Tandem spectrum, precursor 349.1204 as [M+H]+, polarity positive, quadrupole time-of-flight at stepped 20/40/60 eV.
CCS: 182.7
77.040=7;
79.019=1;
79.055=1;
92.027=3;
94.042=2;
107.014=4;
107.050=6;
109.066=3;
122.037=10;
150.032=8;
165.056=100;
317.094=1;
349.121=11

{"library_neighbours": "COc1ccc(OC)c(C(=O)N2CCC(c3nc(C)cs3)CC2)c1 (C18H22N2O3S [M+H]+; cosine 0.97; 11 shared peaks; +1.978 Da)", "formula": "C17H17FN2O5", "precursor_ion": "C17H18FN2O5+", "smiles": "COC(=O)Nc1cc(NC(=O)c2cc(OC)ccc2OC)ccc1F"}
